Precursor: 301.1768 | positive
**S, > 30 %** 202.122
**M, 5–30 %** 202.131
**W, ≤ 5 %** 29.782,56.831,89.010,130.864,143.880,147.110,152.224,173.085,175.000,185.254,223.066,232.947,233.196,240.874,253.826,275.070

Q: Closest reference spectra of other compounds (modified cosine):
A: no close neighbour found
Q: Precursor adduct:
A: [M+H]+
Q: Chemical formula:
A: C15H20N6O
Q: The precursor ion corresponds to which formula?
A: C15H21N6O+
Q: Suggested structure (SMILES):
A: O=C(NCc1nnn[nH]1)c1ccc(N2CCCCCC2)cc1
Q: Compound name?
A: 4-(azepan-1-yl)-N-[(1H-1,2,3,4-tetrazol-5-yl)methyl]benzamide
Q: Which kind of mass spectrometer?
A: Bruker timsTOF Pro 2
Q: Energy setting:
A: 40 eV
Q: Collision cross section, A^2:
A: 242.6
